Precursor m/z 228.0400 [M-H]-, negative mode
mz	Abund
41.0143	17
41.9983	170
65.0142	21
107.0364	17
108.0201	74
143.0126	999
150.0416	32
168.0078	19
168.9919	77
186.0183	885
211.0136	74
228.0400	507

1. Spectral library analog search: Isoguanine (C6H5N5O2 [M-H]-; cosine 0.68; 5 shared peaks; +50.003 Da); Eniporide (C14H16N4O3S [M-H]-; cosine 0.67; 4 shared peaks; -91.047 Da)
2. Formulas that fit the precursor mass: C6H7F4N3O2 (-0.7 ppm), C11H10ClF2N (+1.3 ppm), C6H8ClN7O (-2.7 ppm), C5H12ClN3O5 (+3.2 ppm), C9H6F3N3O (+4.3 ppm); 8 CHNOPSFCl formulas within 5 ppm
3. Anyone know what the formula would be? C6H8ClN7O
4. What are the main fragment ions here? 168.9919 C5H2ClN4O-; 143.0126 C4H4ClN4-; 41.9983 CNO-
5. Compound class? Pyrazines
6. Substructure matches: guanidine; aryl chloride
7. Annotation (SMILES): NC(N)=NC(=O)c1nc(Cl)c(N)nc1N
8. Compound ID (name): Amiloride
9. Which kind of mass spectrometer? Orbitrap ID-X
10. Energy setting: 20% (normalized)
